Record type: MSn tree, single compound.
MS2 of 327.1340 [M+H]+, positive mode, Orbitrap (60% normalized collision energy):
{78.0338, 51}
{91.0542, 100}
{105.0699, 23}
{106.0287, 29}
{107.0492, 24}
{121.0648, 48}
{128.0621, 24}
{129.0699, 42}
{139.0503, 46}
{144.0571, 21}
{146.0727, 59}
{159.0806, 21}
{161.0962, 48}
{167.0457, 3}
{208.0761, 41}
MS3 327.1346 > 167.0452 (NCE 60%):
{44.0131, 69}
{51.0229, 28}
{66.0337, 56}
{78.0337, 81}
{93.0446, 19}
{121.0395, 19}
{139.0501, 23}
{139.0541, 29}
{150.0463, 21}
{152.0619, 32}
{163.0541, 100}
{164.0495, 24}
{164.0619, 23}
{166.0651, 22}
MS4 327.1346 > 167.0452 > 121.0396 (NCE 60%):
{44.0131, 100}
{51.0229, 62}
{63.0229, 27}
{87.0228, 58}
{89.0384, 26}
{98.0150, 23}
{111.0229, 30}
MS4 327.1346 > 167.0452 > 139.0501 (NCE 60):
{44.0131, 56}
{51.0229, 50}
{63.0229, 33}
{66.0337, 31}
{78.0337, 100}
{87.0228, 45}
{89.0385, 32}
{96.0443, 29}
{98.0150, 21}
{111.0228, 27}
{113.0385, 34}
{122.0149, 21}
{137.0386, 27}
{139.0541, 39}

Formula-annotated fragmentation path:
C18H19N2O4+ -(C11H12O)-> C7H7N2O3+ -(CH2O2)-> C6H5N2O+
C18H19N2O4+ -(C11H12O)-> C7H7N2O3+ -(CO)-> C6H7N2O2+
Q: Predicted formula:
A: C18H18N2O4
Q: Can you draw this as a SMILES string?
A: COc1ccc(C(NC(=O)c2cc(C(=O)O)ccn2)C2CC2)cc1
